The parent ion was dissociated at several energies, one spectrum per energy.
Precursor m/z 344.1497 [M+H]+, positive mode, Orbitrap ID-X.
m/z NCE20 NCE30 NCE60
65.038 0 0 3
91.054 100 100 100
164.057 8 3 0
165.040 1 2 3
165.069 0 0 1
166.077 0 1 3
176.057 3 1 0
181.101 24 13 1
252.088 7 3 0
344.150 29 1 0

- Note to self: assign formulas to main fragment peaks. 181.101 C14H13+; 91.054 C7H7+
- Best-fit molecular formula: C20H17N5O
- Give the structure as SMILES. O=C(c1nc2ncccn2n1)N(Cc1ccccc1)Cc1ccccc1
